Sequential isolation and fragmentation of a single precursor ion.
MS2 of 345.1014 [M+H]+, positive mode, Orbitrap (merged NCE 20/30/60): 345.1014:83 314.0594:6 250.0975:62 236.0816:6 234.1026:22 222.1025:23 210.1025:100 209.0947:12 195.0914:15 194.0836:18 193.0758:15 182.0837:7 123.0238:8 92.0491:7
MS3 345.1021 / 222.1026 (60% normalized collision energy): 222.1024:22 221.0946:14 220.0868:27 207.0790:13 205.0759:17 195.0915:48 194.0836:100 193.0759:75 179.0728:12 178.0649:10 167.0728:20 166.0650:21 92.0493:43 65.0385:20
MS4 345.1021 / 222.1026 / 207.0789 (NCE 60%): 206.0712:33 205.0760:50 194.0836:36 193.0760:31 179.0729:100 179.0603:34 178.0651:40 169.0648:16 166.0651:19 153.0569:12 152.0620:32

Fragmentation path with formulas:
C16H17N4O3S+, minus C2H5NO3S gives C14H12N3+, minus CH3 gives C13H9N3+
FORMULA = C16H16N4O3S
SMILES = CNS(=O)(=O)CC(=O)Nc1ccc(-n2ncc3ccccc32)cc1
